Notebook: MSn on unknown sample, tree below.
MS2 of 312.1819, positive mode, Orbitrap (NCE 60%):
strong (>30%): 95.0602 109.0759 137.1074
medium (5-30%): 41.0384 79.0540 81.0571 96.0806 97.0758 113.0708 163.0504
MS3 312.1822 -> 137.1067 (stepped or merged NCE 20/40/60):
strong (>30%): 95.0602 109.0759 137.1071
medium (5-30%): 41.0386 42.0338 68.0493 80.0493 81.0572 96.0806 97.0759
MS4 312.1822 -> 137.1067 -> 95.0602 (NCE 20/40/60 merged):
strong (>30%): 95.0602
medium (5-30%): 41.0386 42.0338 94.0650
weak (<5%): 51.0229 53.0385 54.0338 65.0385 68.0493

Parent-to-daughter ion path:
C17H22N5O+ -(C9H9N3O)-> C8H13N2+ -(C3H6)-> C5H7N2+
{"adduct": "[M+H]+", "formula": "C17H21N5O", "smiles": "CCCn1nc(C)cc1CN(C)C(=O)c1cn2ccccc2n1"}
